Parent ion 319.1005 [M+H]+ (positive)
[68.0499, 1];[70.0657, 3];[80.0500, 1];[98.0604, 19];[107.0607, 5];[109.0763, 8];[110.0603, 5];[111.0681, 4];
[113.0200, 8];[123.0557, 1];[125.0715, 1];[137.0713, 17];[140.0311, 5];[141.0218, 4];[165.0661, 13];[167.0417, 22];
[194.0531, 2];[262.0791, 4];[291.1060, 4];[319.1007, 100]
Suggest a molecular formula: C15H12F2N4O2
Suggested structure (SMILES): c1(-c2ccc(F)c(F)c2)noc(Cn2cnc(C)c(C)c2=O)n1
Instrument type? Bruker timsTOF Pro 2
Collision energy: stepped 20/40/60 eV
Collision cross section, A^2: 178.2
